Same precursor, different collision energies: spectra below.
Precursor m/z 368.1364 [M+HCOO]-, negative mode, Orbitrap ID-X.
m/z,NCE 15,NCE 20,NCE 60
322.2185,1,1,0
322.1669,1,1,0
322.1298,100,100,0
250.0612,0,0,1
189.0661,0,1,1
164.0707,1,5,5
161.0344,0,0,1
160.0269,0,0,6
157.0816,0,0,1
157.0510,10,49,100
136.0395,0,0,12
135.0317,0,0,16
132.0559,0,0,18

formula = C17H17N5O2
smiles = CCOc1cc(C2N=C(N)Nc3nc4ccccc4n32)ccc1O
